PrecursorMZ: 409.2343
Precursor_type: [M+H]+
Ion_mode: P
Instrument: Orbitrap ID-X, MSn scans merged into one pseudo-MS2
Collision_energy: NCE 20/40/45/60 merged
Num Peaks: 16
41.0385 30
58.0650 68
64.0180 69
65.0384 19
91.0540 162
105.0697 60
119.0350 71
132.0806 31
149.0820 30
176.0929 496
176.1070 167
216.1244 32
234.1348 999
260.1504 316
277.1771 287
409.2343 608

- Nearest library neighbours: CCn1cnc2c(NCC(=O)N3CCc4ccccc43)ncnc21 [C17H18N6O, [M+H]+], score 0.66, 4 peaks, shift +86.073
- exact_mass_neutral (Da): 408.2274
- Candidate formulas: C22H28N6O2 (-0.9 ppm), C20H38FO3PS (+1.7 ppm), C20H37ClO6 (-2.1 ppm), C21H41ClOS2 (-4.2 ppm); 40 CHNOPSFCl formulas within 5 ppm
- Formula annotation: C22H28N6O2
- Top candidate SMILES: CC1CN(c2ncnc3c2cnn3CCNC(=O)CCc2ccccc2)CC(C)O1
